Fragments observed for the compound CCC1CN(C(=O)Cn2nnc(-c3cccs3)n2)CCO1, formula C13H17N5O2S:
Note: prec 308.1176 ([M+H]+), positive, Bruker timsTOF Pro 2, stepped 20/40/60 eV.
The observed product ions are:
tall (>30%) | 128.107 [C7H14NO+]; 156.103 [C8H14NO2+]; 280.112
medium (5-30%) | 72.081 [C4H10N+]; 86.060 [C4H8NO+]; 98.097 [C6H12N+]; 99.068; 114.092 [C6H12NO+]; 142.087 [C7H12NO2+]; 171.114; 308.118 [C13H18N5O2S+]
short (<5%) | 70.029 [C3H4NO+]; 72.045 [C3H6NO+]; 84.081 [C5H10N+]; 86.096 [C5H12N+]; 110.007; 137.017; 140.107 [C8H14NO+]; 265.102
